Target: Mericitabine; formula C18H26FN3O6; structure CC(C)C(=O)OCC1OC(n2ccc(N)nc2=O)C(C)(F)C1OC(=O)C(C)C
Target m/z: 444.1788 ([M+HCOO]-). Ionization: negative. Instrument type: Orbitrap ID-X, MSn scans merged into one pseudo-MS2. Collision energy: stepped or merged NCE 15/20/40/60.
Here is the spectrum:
Large (> 30 %): 87.045 [C4H7O2-] / 308.124 [C14H18N3O5-] / 398.172 [C18H25FN3O6-] | Medium (5–30 %): 41.998 [CNO-] / 44.998 [CHO2-] / 355.166 [C17H24FN2O5-] / 378.165 [C18H24N3O6-] | Small (≤ 5 %): 125.052 [C6H6FN2-] / 328.130
